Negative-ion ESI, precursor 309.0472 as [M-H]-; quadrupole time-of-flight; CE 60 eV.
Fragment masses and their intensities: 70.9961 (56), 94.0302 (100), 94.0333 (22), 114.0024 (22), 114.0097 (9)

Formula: C14H15ClN2O2S
Smiles: Cc1csc(=O)n1CC(=O)NCCc1cccc(Cl)c1
Name: N-[2-(3-chlorophenyl)ethyl]-2-(4-methyl-2-oxo-2,3-dihydro-1,3-thiazol-3-yl)acetamide
